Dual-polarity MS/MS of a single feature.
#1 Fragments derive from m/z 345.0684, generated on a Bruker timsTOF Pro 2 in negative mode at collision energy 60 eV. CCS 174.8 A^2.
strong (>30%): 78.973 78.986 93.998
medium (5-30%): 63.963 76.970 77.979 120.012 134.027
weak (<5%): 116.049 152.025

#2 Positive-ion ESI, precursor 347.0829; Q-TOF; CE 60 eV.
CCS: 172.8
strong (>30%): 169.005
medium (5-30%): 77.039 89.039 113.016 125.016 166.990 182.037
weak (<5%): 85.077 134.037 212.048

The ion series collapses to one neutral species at 346.0757 from 345.0684 as [M-H]-; 346.0756 from 347.0829 as [M+H]+.
Formula: C14H19ClN2O4S
Fragments: from the [M-H]- precursor, 134.027 C4H8NO2S-, 93.998 CH4NO2S-, 78.986 CH3O2S-, 78.973 HNO2S-, 63.963 O2S-
Smiles: CC1CN(Cc2c(Cl)cccc2C(=O)O)CCN1S(C)(=O)=O
